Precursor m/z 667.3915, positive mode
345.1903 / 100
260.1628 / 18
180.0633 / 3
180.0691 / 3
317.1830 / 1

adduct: [2M+Na]+
formula: C16H26N4O3
smiles: CC1CCC(OCC(=O)N2CCC(O)(Cn3ccnn3)C2)CC1
instrument: Bruker timsTOF Pro 2
collision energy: 60 eV
ccs: 255.7
